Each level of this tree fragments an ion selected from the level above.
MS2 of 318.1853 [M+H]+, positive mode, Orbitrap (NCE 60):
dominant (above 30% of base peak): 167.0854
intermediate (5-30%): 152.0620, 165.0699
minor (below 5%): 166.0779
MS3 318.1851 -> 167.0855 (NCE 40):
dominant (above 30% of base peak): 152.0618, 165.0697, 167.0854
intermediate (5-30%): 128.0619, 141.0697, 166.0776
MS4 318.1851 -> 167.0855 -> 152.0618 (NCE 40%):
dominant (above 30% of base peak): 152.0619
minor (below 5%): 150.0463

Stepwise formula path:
C22H24NO+ -(C9H13NO)-> C13H11+ -(CH3)-> C12H8+
Formula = C22H23NO
Smiles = CC(NCc1ccc(-c2ccccc2)cc1)C(O)c1ccccc1
Name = 2-[([1,1'-biphenyl]-4-ylmethyl)amino]-1-phenyl-1-propanol
